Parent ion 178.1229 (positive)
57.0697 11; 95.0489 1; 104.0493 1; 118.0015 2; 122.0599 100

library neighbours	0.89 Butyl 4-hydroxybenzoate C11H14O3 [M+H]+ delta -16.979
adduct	[M+H]+
neutral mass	177.1154
candidate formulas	C11H15NO (+1.5 ppm), C8H16FNO2 (-5.0 ppm)
formula	C11H15NO
fragments	122.0599 C7H8NO+, 57.0697 C4H9+
neutral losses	C4H8 (butene) to 122.0599
class	Benzene and substituted derivatives
groups	benzene ring
name	n-tert-butyl-alpha-phenylnitrone
smiles	CC(C)(C)[N+]([O-])=Cc1ccccc1
instrument	Orbitrap ID-X
collision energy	NCE 20
